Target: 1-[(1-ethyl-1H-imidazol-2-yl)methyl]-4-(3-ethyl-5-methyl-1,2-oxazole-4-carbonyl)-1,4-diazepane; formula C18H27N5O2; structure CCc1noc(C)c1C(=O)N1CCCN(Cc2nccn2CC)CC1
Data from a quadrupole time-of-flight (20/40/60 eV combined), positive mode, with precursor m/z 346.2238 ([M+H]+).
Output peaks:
strong (>30%): 109.076 346.224
medium (5-30%): 81.045 96.045 138.056 179.082 207.114 250.155
weak (<5%): 68.013 137.071 161.071
